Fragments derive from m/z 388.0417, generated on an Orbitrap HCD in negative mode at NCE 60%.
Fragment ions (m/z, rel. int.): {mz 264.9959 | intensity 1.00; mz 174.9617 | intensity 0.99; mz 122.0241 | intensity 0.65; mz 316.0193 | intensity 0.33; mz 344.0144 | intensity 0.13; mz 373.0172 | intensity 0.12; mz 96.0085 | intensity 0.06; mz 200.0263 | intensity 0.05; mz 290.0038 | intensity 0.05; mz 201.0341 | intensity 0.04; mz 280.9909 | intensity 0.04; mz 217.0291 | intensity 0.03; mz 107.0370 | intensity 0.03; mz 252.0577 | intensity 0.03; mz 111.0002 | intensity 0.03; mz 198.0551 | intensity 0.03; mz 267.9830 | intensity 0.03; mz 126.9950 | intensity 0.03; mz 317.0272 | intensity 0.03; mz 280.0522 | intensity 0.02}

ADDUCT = [M-H]-
FORMULA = C19H16ClNO4S
SMILES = COc1ccc(Oc2ccc(NS(=O)(=O)c3ccc(Cl)cc3)cc2)cc1
